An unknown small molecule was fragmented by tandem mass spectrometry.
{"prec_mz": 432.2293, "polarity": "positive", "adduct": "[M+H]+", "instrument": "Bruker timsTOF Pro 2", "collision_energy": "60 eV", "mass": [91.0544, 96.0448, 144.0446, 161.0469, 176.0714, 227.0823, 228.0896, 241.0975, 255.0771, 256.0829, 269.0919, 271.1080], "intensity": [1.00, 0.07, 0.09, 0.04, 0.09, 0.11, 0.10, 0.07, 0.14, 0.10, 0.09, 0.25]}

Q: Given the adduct [M+H]+, what is the neutral mass? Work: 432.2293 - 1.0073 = 431.2220 Da.
The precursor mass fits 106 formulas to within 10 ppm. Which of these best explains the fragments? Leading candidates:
C23H30FN3O4 0.0 ppm, 100%
C21H32F3N3OS +0.5 ppm, 100%
C19H29N9OS +1.0 ppm, 100%
C26H29N3O3 +2.6 ppm, 100%
Candidate C26H29N3O3 preferred (+2.6 ppm, RDBE 14); candidates such as C23H30FN3O4 achieve the same coverage only with more heteroatom kinds.
Consistent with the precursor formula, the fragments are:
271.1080 C15H15N2O3+, loss of C11H15N
269.0919 C15H13N2O3+, loss of C11H17N
255.0771 C14H11N2O3+, loss of C12H19N
241.0975 C14H13N2O2+, loss of C12H17NO
228.0896 C13H12N2O2+, loss of C13H18NO
227.0823 C13H11N2O2+, loss of C13H19NO
144.0446 C9H6NO+, loss of C17H24N2O2
91.0544 C7H7+, loss of C19H23N3O3; benzyl/tropylium
Annotation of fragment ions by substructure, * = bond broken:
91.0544 *Cc1ccccc1
Thus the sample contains 6-benzyl-2-[2-(3-methoxy-4-propoxyphenyl)ethenyl]-3H,4H,5H,6H,7H,8H-pyrido[4,3-d]pyrimidin-4-one (C26H29N3O3), drawn as CCCOc1ccc(C=Cc2nc3c(c(=O)[nH]2)CN(Cc2ccccc2)CC3)cc1OC.
